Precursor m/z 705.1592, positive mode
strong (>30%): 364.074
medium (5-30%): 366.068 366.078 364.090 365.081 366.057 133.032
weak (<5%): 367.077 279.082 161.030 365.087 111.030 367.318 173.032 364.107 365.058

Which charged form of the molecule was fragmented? [2M+Na]+
Which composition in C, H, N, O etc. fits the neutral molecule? C16H20ClNO3S
Deduced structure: Cc1cc(Cl)cc2c1N(C(=O)C1CCS(=O)(=O)CC1)CCC2
MS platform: Bruker timsTOF Pro 2
CE: 60 eV
CCS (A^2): 255.2
